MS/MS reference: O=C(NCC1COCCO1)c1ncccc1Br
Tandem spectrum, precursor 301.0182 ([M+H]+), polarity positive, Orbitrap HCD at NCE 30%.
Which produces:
**W, <5%** 183.9395
**M, 5-30%** 45.0335, 59.0491, 99.0439, 145.0395, 173.9548, 196.9708, 200.9657, 238.9813, 301.0182
**S, >30%** 57.0334, 101.0596, 201.9496, 212.9657
